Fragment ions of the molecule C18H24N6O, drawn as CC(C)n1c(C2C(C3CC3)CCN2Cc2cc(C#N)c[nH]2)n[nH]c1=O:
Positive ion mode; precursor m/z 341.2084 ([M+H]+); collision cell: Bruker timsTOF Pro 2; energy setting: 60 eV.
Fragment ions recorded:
(105.046,1000)[C6H5N2+]  (110.097,558)[C7H12N+]  (86.036,309)[C2H4N3O+]  (78.034,111)[C5H4N+]  (81.070,103)[C6H9+]  (79.055,58)[C6H7+]  (68.050,55)[C4H6N+]  (93.071,49)[C7H9+]
Collision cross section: 186.2
